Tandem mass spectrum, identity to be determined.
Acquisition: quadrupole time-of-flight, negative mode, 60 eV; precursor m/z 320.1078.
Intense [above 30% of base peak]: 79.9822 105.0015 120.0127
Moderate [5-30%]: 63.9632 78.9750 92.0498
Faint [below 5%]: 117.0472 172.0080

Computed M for [M-H]-: 320.1078 + 1.0073 = 321.1151
How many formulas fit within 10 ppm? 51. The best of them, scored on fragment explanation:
C15H19N3O3S +1.1 ppm, 100%
C12H20FN3O4S -2.4 ppm, 100%
C13H24NO4PS -4.0 ppm, 100%
C14H24ClNO3S -4.6 ppm, 100%
Coverage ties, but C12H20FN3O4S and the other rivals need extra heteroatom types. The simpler C15H19N3O3S is right (+1.1 ppm; RDBE 8).
Diagnostic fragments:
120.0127 C3H6NO2S-, loss of C12H12N2O
105.0015 C3H5O2S-, loss of C12H13N3O
79.9822 H2NO2S-, loss of C15H16N2O
78.9750 HNO2S-, loss of C15H17N2O
63.9632 O2S-, loss of C15H18N3O
Assigned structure O=C1CC(NS(=O)(=O)C2CC2)C(c2cccnc2)N1C1CC1; molecular formula C15H19N3O3S.
The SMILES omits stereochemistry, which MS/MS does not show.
